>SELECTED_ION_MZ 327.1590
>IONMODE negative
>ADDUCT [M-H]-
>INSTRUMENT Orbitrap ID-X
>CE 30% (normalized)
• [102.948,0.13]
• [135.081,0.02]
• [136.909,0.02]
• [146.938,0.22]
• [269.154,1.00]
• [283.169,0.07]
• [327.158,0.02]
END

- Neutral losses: CO2 (carbon dioxide) to 283.169
- Top-ranked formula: C20H24O4
- Substructures: carboxylic acid; phenol; benzene ring
- Any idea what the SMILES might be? Cc1cc(OCC(=O)O)cc(C)c1Cc1ccc(O)c(C(C)C)c1
- Which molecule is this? Sobetirome
